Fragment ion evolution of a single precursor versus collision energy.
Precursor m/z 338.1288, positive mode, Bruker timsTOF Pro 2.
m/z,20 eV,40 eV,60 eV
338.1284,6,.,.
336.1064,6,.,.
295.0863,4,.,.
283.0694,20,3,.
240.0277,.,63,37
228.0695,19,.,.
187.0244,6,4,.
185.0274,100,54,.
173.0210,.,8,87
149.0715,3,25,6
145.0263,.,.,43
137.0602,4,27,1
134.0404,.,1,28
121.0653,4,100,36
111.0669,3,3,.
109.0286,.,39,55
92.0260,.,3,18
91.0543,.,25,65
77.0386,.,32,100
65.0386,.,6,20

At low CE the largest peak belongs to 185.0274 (C8H9O3S+); by high CE, 77.0386 (C6H5+) is largest.
ADDUCT: [M+H]+
FRAGMENTS: 228.0695 C10H14NO3S+, 185.0274 C8H9O3S+, 121.0653 C8H9O+, 92.0260 C4H2N3+, 91.0543 C7H7+, 77.0386 C6H5+, 65.0386 C5H5+
FORMULA: C14H19N5O3S
SMILES: O(CC)c1ccc(S(=O)(=O)NC(C)c2nnnn2C2CC2)cc1
